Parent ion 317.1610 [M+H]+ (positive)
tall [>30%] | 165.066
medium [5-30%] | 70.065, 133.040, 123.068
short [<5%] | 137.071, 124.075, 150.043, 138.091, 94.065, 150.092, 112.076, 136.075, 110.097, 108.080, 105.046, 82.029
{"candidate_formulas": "C16H20N4O3 (+0.6 ppm), C10H22F2N4O5 (-6.7 ppm), C14H17FN8 (-7.3 ppm); 37 CHNOPSFCl formulas within 10 ppm", "formula": "C16H20N4O3", "fragments": "165.066 C8H9N2O2+; 150.043 C7H6N2O2+; 138.091 C8H12NO+; 137.071 C7H9N2O+; 133.040 C7H5N2O+; 124.075 C7H10NO+; 70.065 C4H8N+", "smiles": "COc1cc(CNC(=O)N2CCCC2c2cc(C)no2)ccn1", "instrument": "Bruker timsTOF Pro 2", "collision_energy": "40 eV", "ccs": "171.4"}
